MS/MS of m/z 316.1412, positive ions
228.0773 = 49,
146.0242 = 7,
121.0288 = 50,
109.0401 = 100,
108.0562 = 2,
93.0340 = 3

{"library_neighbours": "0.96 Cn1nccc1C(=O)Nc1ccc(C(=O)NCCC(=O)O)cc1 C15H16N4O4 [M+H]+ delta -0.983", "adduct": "[M+H]+", "formula": "C15H17N5O3", "fragments": "228.0773 C12H10N3O2+; 146.0242 C8H4NO2+; 109.0401 C5H5N2O+", "smiles": "O=C(NCCC(N)=O)c1ccc(NC(=O)c2ccnn2C)cc1", "instrument": "Bruker timsTOF Pro 2", "collision_energy": "40 eV"}
